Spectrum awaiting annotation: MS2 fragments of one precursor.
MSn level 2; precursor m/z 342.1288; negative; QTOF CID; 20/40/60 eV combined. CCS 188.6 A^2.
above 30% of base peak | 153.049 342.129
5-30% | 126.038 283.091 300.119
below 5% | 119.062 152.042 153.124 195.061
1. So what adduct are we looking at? [M-H]-
2. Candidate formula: C18H21N3O2S
3. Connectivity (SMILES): CC(=O)NC(CC(=O)Nc1nc2c(s1)CCCC2)c1ccccc1
